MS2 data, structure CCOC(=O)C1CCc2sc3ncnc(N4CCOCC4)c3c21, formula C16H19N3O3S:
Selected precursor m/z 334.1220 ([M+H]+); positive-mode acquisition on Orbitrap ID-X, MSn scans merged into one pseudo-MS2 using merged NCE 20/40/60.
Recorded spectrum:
202.1085; 4
216.0590; 12 [C11H10N3S+]
230.0747; 3 [C12H12N3S+]
231.0824; 6
260.0852; 6 [C13H14N3OS+]
306.0908; 47 [C14H16N3O3S+]
334.1214; 100 [C16H20N3O3S+]
